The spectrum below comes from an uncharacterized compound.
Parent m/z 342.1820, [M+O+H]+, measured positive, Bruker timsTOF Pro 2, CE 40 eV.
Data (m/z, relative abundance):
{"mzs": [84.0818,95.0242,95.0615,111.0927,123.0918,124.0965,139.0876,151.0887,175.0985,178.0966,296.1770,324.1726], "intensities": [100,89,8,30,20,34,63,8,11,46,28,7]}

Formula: C19H23N3O2
Groups: amide, benzene ring, pyrrolidine, pyrazole
Smiles: c1(CC(=O)N2CCC3(C2)OCc2ccccc23)c(C)nn(C)c1C
Name: 1-{3H-spiro[2-benzofuran-1,3'-pyrrolidin]-1'-yl}-2-(1,3,5-trimethyl-1H-pyrazol-4-yl)ethan-1-one
